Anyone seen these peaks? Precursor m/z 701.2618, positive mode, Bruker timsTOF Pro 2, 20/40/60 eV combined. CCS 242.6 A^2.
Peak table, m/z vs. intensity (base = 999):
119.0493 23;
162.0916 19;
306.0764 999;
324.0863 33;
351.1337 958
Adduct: [2M+H]+
Formula: C20H18N2O4
Fragments: 351.1337 C20H19N2O4+; 306.0764 C18H12NO4+
Groups: amide, benzene ring
Smiles: C(=O)(NCC)c1cccc(CNC(=O)c2cc3ccccc3c(=O)o2)c1
Name: N-{[3-(ethylcarbamoyl)phenyl]methyl}-1-oxo-1H-isochromene-3-carboxamide
